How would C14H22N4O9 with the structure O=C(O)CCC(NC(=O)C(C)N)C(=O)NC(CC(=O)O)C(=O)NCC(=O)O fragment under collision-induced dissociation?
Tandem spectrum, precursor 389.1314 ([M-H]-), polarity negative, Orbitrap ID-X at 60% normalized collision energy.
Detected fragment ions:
strong (>30%): 87.0563 [C3H7N2O-] 127.0512 [C5H7N2O2-]
medium (5-30%): 41.9984 [CNO-] 82.0297 [C4H4NO-] 88.0403 [C3H6NO2-] 101.0720 [C4H9N2O-] 109.0407 [C5H5N2O-] 110.0247 [C5H4NO2-] 127.0876 [C6H11N2O-] 128.0352 [C5H6NO3-] 180.0777 [C8H10N3O2-] 198.0882 [C8H12N3O3-]
